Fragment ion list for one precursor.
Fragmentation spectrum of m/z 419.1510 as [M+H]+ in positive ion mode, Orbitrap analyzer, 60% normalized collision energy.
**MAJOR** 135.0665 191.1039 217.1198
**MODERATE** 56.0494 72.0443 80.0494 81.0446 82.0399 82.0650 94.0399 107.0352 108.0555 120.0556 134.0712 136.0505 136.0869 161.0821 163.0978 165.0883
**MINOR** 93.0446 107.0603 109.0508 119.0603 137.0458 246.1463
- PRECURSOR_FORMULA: C18H21ClFN8O+
- Major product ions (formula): 217.1198 C10H13N6+, 191.1039 C8H11N6+, 82.0650 C5H8N+, 81.0446 C4H5N2+, 56.0494 C3H6N+
- Which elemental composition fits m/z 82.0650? C5H8N+
- Which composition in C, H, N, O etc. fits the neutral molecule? C18H20ClFN8O
- RDB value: 12
- Write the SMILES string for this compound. CCn1nnc2c(N3CCN(CC(=O)Nc4ccc(F)c(Cl)c4)CC3)ncnc21
